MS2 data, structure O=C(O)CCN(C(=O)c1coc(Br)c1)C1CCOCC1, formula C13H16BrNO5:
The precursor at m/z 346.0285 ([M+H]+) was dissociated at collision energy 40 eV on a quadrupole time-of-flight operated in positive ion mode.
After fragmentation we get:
mz <- c(83.050, 85.065, 114.091, 116.934, 144.929, 172.923, 189.950, 201.950, 243.961)
rel_int <- c(6, 3, 6, 4, 4, 100, 3, 8, 2)
